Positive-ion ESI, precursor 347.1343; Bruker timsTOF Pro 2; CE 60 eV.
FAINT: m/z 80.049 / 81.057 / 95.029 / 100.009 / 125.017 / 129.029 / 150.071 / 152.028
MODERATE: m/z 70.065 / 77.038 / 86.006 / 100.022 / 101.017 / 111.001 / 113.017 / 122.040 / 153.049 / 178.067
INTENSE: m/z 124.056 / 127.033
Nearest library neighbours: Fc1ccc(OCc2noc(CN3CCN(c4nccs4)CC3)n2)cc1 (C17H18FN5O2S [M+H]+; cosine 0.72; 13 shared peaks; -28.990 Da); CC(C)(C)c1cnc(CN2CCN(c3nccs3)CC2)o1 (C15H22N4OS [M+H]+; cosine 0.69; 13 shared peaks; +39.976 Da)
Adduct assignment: [M+H]+
What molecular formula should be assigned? C17H19FN4OS
Candidate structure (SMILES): N1(C2CCN(c3ccccc3F)C2=O)CCN(c2nccs2)CC1
